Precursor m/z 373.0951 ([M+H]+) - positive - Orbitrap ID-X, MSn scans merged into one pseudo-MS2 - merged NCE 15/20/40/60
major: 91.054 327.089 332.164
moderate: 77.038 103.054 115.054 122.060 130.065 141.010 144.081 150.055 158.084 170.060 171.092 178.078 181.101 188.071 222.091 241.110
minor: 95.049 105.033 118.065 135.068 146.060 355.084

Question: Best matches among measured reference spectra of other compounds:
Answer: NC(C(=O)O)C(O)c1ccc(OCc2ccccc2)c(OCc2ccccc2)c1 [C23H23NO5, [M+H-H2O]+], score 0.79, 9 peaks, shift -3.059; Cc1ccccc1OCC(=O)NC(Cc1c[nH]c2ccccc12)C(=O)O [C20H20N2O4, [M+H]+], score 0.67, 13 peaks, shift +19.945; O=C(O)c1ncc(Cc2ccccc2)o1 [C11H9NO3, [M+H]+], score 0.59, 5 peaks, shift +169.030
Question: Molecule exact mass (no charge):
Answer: 372.0877
Question: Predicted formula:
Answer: C19H17ClN2O4
Question: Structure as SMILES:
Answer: O=C(COc1ccc(Cl)cc1)NC(Cc1c[nH]c2ccccc12)C(=O)O
